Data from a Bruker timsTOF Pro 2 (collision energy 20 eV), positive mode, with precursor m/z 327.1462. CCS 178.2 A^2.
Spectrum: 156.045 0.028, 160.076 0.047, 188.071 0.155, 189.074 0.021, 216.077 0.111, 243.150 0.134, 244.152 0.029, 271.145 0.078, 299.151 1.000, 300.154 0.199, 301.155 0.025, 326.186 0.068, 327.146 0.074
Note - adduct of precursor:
[M+H-NH3]+
How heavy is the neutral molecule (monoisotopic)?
343.1644
Ion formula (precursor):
C17H19N4O3+
Main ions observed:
299.151 C16H19N4O2+; 216.077 C11H10N3O2+
Peak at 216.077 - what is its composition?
C11H10N3O2+
Which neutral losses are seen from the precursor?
CO (carbon monoxide) to 299.151
Write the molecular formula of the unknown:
C17H21N5O3
IHD?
10
Substructure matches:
amide, methoxy, benzene ring, piperidine
What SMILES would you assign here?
COc1ccc(-n2nnc(C(=O)N3CCCCC3C(N)=O)c2C)cc1
